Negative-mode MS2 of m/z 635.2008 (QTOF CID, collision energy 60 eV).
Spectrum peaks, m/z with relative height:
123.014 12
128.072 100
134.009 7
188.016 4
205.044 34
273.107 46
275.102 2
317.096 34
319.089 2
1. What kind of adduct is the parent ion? [2M-H]-
2. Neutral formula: C16H18N2O3S
3. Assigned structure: CC1(C(=O)O)CCN(C(=O)CCc2nc3ccccc3s2)C1
